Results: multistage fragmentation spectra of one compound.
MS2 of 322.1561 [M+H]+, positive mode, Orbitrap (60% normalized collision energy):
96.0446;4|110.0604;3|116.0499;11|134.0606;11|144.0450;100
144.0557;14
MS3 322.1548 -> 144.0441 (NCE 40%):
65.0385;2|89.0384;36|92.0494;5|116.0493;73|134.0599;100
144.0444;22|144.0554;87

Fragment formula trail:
C19H20N3O2+ -(C10H14N2O)-> C9H6NO+
Provide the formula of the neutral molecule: C19H19N3O2. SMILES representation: Cc1ccc(OC2CCN(C(=O)c3ccc4cc[nH]c4c3)C2)nc1.
